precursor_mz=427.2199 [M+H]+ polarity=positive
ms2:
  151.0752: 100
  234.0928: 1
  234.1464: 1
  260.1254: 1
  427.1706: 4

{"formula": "C20H26N8O3", "rdbe": "12", "smiles": "CCn1nnc2c(N3CCN(C(=O)NCc4ccc(OC)c(OC)c4)CC3)ncnc21", "instrument": "Orbitrap ID-X", "collision_energy": "NCE 30%"}
